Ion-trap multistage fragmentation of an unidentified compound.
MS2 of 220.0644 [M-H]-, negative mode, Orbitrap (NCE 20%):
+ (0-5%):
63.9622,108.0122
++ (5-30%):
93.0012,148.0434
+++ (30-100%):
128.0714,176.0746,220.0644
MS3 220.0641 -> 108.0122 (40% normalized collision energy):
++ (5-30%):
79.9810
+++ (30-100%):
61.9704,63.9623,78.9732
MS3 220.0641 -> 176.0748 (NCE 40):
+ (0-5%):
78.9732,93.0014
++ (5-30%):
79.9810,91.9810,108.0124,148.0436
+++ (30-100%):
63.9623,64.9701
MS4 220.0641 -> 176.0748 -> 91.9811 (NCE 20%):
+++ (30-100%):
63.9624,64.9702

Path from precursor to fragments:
C8H14NO4S- -(C6H8O2)-> C2H6NO2S-
C8H14NO4S- -(CO2)-> C7H14NO2S- -(C6H12)-> CH2NO2S-
Elemental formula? C8H15NO4S
Can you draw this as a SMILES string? CCS(=O)(=O)N1CCC(C(=O)O)CC1
